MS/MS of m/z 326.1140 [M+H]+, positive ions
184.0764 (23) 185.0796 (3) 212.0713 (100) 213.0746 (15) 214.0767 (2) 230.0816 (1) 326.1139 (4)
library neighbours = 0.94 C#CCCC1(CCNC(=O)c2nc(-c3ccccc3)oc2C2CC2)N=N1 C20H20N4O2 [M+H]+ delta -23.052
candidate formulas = C17H21ClFNS (0.0 ppm), C17H15N3O4 (+1.4 ppm), C9H16F5N3O4 (+1.9 ppm), C9H20ClN7O2S (-6.3 ppm); 55 CHNOPSFCl formulas within 10 ppm
formula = C17H15N3O4
rdbe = 12
smiles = Cc1nonc1COC(=O)c1nc(-c2ccccc2)oc1C1CC1
name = (4-methyl-1,2,5-oxadiazol-3-yl)methyl 5-cyclopropyl-2-phenyl-1,3-oxazole-4-carboxylate
instrument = Bruker timsTOF Pro 2
collision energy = 20 eV
ccs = 178.0
